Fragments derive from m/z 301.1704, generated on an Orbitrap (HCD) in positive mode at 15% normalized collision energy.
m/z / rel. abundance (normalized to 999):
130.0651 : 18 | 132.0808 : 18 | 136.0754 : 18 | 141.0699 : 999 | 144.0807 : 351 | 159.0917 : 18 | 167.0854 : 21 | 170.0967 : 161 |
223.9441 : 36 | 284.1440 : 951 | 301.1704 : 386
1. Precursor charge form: [M+H]+
2. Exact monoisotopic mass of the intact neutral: 300.1626
3. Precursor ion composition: C21H21N2+
4. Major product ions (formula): 284.1440 C21H18N+, 144.0807 C10H10N+, 141.0699 C11H9+
5. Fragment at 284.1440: C21H18N+
6. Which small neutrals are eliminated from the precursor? H3N (ammonia) to 284.1440
7. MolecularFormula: C21H20N2
8. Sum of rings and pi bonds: 13
9. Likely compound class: Benzenoids > Naphthalenes
10. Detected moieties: secondary amine, benzene ring, indole
11. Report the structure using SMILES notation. c1ccc2c(CNCCc3c[nH]c4ccccc34)cccc2c1
